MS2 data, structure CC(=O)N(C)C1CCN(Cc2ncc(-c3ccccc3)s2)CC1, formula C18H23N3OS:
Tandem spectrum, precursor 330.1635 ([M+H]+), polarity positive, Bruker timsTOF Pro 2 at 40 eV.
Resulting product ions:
174.0379: 100, 169.1342: 24
147.0270: 18, 140.1078: 4
134.0189: 6, 130.0662: 4
127.1239: 5, 126.0920: 54
103.0549: 4, 96.0816: 15
84.0818: 20
